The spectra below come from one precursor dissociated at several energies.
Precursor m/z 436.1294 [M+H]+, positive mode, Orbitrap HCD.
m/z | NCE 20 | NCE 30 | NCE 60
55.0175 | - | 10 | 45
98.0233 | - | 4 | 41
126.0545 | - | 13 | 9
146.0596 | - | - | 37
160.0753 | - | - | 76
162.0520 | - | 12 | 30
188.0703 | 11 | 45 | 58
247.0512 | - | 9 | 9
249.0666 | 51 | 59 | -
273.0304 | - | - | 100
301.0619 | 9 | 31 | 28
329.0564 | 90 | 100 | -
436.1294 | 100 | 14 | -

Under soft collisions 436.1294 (C21H21F3N3O2S+) leads; under hard collisions 273.0304 (C11H8F3N2OS+) leads.
Formula: C21H20F3N3O2S
Smiles: CCN1C(=O)C(CC(=O)Nc2cccc(C)c2)SC1=Nc1cccc(C(F)(F)F)c1
